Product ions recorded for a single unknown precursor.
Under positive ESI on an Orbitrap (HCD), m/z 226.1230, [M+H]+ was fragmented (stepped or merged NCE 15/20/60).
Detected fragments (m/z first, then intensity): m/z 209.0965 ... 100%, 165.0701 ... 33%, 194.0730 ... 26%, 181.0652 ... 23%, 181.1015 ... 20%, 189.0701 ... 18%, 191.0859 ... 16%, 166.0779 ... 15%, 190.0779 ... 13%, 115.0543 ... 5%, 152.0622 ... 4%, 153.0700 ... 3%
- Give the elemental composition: C15H15NO
- Compound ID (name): OG-L002
- SMILES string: NC1CC1c1ccc(-c2cccc(O)c2)cc1
